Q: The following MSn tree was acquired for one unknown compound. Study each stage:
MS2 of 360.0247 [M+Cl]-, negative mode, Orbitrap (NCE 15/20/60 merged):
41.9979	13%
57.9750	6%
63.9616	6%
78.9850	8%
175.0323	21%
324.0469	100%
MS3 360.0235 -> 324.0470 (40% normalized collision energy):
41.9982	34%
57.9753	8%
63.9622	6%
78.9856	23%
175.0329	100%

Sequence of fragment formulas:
C13H15ClN3O3S2- -(ClH)-> C13H14N3O3S2-
{"formula": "C13H15N3O3S2", "smiles": "CS(=O)(=O)CCNC(=O)Nc1cc(-c2ccccc2)ns1"}
